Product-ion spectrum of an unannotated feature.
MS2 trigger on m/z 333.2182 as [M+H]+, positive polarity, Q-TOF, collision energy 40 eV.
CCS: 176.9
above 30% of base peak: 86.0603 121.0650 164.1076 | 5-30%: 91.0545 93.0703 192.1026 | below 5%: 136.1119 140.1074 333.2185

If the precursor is [M+H]+, then M = 333.2182 - 1.0073 = 332.2109 Da.
18 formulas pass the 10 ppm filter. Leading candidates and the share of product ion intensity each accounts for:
C12H28N8OS +0.7 ppm, 87%
C19H28N2O3 +2.8 ppm, 99%
C13H29N6O2P +5.9 ppm, 87%
C12H25FN8O2 +7.4 ppm, 87%
Fragment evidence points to C19H28N2O3; deviation +2.8 ppm, 7 rings plus double bonds.
Fragment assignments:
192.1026 C11H14NO2+, loss of C8H15NO
164.1076 C10H14NO+, loss of C9H15NO2
121.0650 C8H9O+, loss of C11H20N2O2
93.0703 C7H9+, loss of C12H20N2O3
91.0545 C7H7+, loss of C12H22N2O3; benzyl/tropylium
86.0603 C4H8NO+, loss of C15H21NO2
Bond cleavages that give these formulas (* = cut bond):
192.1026 *Cc1ccccc1OCC(=O)N(C)C
121.0650 *COc1ccccc1C*
93.0703 *Cc1ccccc1*
91.0545 *Cc1ccccc1*
Pretty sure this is N,N-dimethyl-2-[2-({6-oxa-9-azaspiro[4.5]decan-9-yl}methyl)phenoxy]acetamide, C19H28N2O3, SMILES CN(C)C(=O)COc1ccccc1CN1CCOC2(CCCC2)C1.
